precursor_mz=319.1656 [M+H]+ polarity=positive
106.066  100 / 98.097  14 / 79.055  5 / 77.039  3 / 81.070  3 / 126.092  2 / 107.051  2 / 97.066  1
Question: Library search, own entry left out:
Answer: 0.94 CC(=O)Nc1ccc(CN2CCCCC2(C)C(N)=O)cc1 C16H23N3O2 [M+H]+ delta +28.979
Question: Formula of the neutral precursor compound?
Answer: C17H22N2O4
Question: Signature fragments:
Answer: 77.039 = phenyl
Question: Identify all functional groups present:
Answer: carboxylic acid; amide; benzene ring; piperidine
Question: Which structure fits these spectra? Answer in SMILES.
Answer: CC(=O)Nc1ccc(CC(=O)N2CC(C(=O)O)CCC2C)cc1
Question: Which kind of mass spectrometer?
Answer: Bruker timsTOF Pro 2
Question: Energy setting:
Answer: 60 eV
Question: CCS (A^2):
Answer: 180.0
